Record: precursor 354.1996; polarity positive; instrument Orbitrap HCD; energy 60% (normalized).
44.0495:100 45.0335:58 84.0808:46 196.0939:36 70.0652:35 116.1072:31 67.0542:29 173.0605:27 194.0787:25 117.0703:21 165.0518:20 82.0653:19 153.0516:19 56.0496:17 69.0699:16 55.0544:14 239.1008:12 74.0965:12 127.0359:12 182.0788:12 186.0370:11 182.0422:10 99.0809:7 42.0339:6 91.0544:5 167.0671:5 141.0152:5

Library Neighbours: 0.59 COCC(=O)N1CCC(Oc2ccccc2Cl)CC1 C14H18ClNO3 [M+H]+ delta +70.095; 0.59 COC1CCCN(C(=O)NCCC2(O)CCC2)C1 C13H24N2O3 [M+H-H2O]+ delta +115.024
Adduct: [M+H]+
Neutral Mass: 353.1915
Formula: C18H25F2N3O2
Fragments: 196.0939 C11H12F2N+, 84.0808 C5H10N+, 70.0652 C4H8N+, 45.0335 C2H5O+, 44.0495 C2H6N+
Groups: methoxy; tertiary amine; urea; benzene ring; pyrrolidine; aryl fluoride
Smiles: O=C(NC1CCN(C)C1c1ccc(F)c(F)c1)N1CCC(COC)C1
